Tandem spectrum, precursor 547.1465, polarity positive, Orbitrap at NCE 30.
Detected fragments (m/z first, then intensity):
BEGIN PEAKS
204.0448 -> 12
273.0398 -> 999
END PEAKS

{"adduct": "[M+H]+", "formula": "C25H22ClF3N6O3", "fragments": "273.0398 C12H9ClF3N2+", "class": "Organic acids and derivatives > Carboxylic acids and derivatives > Amino acids, peptides, and analogues", "smiles": "Cc1ccn(-c2cc(Cl)ccc2C(Oc2cc(-c3ccc(CC(N)C(=O)O)cc3)nc(N)n2)C(F)(F)F)n1", "name": "Telotristat"}
